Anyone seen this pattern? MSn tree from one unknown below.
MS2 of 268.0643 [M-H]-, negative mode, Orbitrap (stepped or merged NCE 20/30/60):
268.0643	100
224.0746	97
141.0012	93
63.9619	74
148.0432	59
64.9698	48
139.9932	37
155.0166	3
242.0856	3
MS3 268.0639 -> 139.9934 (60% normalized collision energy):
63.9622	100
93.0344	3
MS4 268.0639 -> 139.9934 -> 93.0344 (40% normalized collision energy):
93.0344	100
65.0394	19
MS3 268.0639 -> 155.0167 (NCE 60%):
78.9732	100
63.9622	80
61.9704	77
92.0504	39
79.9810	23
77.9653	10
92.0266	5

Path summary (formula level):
C12H14NO4S- -(C6H10NO2)-> C6H4O2S-
Proposed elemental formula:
C12H15NO4S
Structure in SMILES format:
O=C(O)c1ccc(S(=O)(=O)N2CCCCC2)cc1
Identity:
4-(piperidine-1-sulfonyl)benzoic acid
